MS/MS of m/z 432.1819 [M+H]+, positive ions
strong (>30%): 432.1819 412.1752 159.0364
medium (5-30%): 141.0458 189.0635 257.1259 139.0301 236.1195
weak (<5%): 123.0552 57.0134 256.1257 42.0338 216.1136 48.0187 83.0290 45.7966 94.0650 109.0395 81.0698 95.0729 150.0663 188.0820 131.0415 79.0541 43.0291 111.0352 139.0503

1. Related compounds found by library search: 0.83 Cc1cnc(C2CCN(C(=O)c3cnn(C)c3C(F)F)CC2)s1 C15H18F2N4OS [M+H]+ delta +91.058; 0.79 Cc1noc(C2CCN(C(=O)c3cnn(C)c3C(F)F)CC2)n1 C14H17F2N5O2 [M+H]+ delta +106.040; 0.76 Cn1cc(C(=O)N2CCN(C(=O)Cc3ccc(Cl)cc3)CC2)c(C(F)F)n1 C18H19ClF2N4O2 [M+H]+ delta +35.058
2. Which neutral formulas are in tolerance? C19H22F5N5O (+0.4 ppm), C18H29F4NO4S (-1.7 ppm), C17H27FN5O5P (+2.9 ppm), C18H26F5NO5 (+3.5 ppm), C12H28ClFN9O3P (+4.9 ppm); 70 CHNOPSFCl formulas within 5 ppm
3. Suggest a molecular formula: C19H22F5N5O
4. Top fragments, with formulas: 412.1752 C19H22F4N5O+, 257.1259 C13H16F3N2+, 236.1195 C12H15FN3O+, 189.0635 C8H8F3N2+, 159.0364 C6H5F2N2O+, 141.0458 C6H6FN2O+, 139.0301 C6H4FN2O+, 123.0552 C6H7N2O+
5. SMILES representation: CN(CC1CCN(C(=O)c2cn(C)nc2C(F)F)CC1)c1cc(C(F)(F)F)ccn1
6. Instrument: Orbitrap ID-X, MSn scans merged into one pseudo-MS2
7. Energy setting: merged NCE 20/30/40/60
